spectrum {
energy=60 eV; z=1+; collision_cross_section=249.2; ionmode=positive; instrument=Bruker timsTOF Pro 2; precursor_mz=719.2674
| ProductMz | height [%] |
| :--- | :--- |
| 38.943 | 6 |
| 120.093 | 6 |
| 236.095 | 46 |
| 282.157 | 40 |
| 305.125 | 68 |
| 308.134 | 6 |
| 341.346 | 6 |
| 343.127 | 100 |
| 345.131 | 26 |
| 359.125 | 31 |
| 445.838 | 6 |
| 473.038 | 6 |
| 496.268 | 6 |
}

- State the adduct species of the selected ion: [2M+H]+
- Elemental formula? C18H21N3O3S
- How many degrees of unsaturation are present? 10
- Proposed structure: S(C)(=O)(=O)N(C)CC(=O)Nc1ccc2c(c1)c1ccccc1n2CC
- Best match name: N-(9-ethyl-9H-carbazol-3-yl)-2-(N-methylmethanesulfonamido)acetamide
